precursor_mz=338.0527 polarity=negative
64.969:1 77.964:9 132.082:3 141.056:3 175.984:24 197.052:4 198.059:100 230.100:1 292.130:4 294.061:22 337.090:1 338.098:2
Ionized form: [M-H]-. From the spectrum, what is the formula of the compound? C15H17NO4S2. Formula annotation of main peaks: 294.061 C14H16NO2S2-; 198.059 C9H12NO2S-; 175.984 C5H6NO2S2-. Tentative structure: Cc1ccc(S(=O)(=O)NCCc2ccc(CC(=O)O)cc2)s1. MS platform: Bruker timsTOF Pro 2. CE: 20/40/60 eV combined. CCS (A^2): 191.1.
